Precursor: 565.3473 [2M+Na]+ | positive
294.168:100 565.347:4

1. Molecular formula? C14H25NO4
2. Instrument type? Bruker timsTOF Pro 2
3. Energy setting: 20 eV
4. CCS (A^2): 243.3
